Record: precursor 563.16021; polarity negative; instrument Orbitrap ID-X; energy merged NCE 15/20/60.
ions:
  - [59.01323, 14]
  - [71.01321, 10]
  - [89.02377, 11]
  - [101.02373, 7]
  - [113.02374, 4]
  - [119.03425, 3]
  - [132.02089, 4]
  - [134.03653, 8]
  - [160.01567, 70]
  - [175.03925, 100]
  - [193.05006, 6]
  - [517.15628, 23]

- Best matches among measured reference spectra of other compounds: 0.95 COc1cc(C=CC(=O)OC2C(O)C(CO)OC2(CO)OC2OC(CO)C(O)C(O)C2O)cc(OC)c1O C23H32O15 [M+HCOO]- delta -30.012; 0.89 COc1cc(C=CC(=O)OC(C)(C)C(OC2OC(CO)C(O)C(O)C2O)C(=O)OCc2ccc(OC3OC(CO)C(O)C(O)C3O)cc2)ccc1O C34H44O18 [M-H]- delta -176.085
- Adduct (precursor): [M+HCOO]-
- Molecular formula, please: C22H30O14
- PRECURSOR_FORMULA: C23H31O16-
- Major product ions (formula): 193.05006 C10H9O4-, 175.03925 C10H7O3-, 160.01567 C9H4O3-, 134.03653 C8H6O2-, 101.02373 C4H5O3-, 89.02377 C3H5O3-, 71.01321 C3H3O2-, 59.01323 C2H3O2-
- Which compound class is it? Cinnamic acids and derivatives / Hydroxycinnamic acids and derivatives
- Biosynthetic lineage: Shikimates and Phenylpropanoids / Phenylpropanoids (C6-C3) / Cinnamic acids and derivatives
- Output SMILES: COc1cc(C=CC(=O)OC2C(O)C(CO)OC2(CO)OC2OC(CO)C(O)C(O)C2O)ccc1O
- Name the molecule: Sibiricose A5
- List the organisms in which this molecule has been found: Polygala tenuifolia, Polygala sibirica, Polygala arillata
